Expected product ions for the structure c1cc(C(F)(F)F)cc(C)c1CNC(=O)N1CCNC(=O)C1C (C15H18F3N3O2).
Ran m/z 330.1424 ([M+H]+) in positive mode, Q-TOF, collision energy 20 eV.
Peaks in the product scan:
abundant, above 30% of base peak: [330.1425 [C15H19F3N3O2+]	302.1483 [C14H19F3N3O+]	259.1057 [C12H14F3N2O+]	173.0584 [C9H8F3+]	113.0718 [C5H9N2O+]	87.0922 [C4H11N2+]]
less abundant, 5-30%: [310.1365 [C15H18F2N3O2+]	285.1211 [C14H16F3N2O+]	259.1379	141.0667 [C6H9N2O2+]	115.0874 [C5H11N2O+]]
low abundance, below 5%: [287.1366 [C14H18F3N2O+]]
CCS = 177.7
